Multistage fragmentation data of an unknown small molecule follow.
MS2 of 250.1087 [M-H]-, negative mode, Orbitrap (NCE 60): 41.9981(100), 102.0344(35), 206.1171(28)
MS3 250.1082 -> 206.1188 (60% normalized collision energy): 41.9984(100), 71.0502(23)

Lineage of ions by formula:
C13H16NO4- -(CO2)-> C12H16NO2-
{"formula": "C13H17NO4", "smiles": "COCC(C)(C)NC(=O)c1ccc(C(=O)O)cc1"}
